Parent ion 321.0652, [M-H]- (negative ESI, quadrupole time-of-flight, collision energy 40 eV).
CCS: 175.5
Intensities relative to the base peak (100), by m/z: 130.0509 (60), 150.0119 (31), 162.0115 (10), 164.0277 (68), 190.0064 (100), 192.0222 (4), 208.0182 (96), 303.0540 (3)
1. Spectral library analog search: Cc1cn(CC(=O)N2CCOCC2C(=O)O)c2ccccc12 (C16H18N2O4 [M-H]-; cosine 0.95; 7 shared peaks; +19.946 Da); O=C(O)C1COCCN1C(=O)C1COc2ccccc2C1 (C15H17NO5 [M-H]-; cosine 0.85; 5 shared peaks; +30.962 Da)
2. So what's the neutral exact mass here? 322.0720
3. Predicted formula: C15H15ClN2O4
4. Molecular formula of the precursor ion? C15H14ClN2O4-
5. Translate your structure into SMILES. O=C(O)C1COCCN1C(=O)Cn1ccc2ccc(Cl)cc21
